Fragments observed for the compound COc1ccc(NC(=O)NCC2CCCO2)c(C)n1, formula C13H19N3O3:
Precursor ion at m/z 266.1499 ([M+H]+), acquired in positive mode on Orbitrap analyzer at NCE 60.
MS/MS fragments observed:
78.0338	5
105.0447	20
122.0474	23
124.0630	14
133.0396	5
150.0423	100
151.0502	31
165.0659	90
